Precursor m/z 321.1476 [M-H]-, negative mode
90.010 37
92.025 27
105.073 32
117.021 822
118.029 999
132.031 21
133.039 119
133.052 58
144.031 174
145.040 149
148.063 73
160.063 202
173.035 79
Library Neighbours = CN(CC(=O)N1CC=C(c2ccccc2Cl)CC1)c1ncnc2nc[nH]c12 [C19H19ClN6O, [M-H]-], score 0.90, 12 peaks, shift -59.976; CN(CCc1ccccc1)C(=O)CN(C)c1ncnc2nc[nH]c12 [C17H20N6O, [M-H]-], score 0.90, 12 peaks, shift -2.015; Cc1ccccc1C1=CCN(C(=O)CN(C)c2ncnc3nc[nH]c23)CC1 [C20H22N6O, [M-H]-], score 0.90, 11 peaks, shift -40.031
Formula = C17H18N6O
Fragments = 160.063 C7H6N5-, 144.031 C6H2N5-, 117.021 C5HN4-
Smiles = CN(CC(=O)NCC1Cc2ccccc21)c1ncnc2nc[nH]c12
Instrument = Bruker timsTOF Pro 2
Collision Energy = 60 eV
Ccs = 173.1
